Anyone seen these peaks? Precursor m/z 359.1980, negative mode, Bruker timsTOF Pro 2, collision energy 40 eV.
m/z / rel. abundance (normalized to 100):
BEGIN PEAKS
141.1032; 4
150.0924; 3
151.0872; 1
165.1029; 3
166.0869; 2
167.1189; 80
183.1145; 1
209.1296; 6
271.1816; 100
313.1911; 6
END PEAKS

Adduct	[M+HCOO]-
Neutral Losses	CH2O2 (formic acid from the adduct) to 313.1911
Formula	C19H26N2O2
Groups	amide, benzene ring
Smiles	c1(C2CC(NC(=O)C(CC3CCC3)NC(C)=O)C2)ccccc1
